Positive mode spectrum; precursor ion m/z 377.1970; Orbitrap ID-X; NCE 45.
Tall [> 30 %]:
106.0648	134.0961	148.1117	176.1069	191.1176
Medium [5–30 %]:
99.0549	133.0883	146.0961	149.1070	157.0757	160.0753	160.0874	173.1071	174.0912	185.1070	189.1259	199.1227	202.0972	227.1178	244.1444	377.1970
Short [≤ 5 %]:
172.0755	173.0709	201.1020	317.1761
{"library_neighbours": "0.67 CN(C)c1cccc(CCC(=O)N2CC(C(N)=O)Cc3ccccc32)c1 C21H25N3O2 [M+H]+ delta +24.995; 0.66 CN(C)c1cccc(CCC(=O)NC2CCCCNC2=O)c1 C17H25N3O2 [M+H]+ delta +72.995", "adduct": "[M+H]+", "formula": "C22H24N4O2", "smiles": "CN(C)c1cccc(CCc2nc(C3CC(=O)N(c4ccccc4)C3)no2)c1"}
